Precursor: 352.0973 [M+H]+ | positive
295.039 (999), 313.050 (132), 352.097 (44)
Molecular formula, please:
C15H17N3O5S
MS2 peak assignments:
295.039 C12H11N2O5S+
Neutral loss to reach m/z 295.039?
C3H7N
Molecule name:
N-cyclopropyl-3-[(1-methyl-2,5-dioxopyrrolidin-3-yl)sulfamoyl]benzamide
2D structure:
CN1C(=O)CC(NS(=O)(=O)c2cccc(C(=O)NC3CC3)c2)C1=O
MS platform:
Bruker timsTOF Pro 2
Collision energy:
20 eV
